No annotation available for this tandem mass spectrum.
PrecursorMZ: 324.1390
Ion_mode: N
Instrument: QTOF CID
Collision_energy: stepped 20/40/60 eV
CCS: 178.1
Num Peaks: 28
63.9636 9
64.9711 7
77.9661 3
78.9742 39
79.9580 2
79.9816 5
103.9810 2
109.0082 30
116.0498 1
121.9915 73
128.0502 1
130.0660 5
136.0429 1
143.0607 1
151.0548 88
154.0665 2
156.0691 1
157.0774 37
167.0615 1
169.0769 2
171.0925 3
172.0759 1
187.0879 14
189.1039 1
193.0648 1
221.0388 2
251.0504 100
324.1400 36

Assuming [M-H]-, what neutral mass results? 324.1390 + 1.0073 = 325.1463 Da.
Tolerance 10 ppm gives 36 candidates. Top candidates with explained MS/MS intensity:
C15H23N3O3S +0.8 ppm, 93%
C12H24FN3O4S -2.7 ppm, 77%
C9H24N7O2PS +4.0 ppm, 74%
C14H28ClNO3S -4.8 ppm, 69%
Taking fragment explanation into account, C15H23N3O3S ranks highest (+0.8 ppm; RDBE 6).
Fragment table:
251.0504 C11H11N2O3S-, loss of C4H11N
187.0879 C11H11N2O-, loss of C4H11NO2S
157.0774 C10H9N2-, loss of C5H13NO3S
151.0548 C4H11N2O2S-, loss of C11H11NO
130.0660 C9H8N-, loss of C6H14N2O3S
121.9915 C2H4NO3S-, loss of C13H18N2
78.9742 HNO2S-, loss of C15H21N2O
64.9711 HO2S-, loss of C15H21N3O
63.9636 O2S-, loss of C15H22N3O
Pieces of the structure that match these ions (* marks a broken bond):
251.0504 *S(=O)(=O)NC(CO)Cc1c[nH]c2ccccc12
187.0879 *NC(CO)Cc1c[nH]c2ccccc12
157.0774 *NC(*)Cc1c[nH]c2ccccc12
151.0548 *NS(=O)(=O)N(C)C(C)C
Record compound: {[1-hydroxy-3-(1H-indol-3-yl)propan-2-yl]sulfamoyl}(methyl)(propan-2-yl)amine [C15H23N3O3S] CC(C)N(C)S(=O)(=O)NC(CO)Cc1c[nH]c2ccccc12
